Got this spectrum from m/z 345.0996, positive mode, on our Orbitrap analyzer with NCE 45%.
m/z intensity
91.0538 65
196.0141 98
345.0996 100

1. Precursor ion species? [M+Na]+
2. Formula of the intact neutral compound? C14H18N4O3S
